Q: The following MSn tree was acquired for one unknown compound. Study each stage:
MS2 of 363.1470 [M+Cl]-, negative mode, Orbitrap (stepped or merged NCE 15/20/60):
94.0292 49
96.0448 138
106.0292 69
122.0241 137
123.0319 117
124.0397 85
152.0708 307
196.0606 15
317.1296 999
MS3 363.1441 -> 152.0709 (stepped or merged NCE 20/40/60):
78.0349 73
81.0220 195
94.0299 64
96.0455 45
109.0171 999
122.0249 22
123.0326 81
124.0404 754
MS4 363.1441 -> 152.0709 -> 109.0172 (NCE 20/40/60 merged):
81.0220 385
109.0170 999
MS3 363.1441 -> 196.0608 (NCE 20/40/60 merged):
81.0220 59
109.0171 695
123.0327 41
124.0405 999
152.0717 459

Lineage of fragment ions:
C19H24ClN2O3- -(C11H14ClNO)-> C8H10NO2- -(C3H7)-> C5H3NO2-
Q: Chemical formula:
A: C19H24N2O3
Q: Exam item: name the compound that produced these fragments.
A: N-{3-[(4-tert-butylbenzoyl)amino]propyl}-2-furamide
Q: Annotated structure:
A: CC(C)(C)c1ccc(C(=O)NCCCNC(=O)c2ccco2)cc1
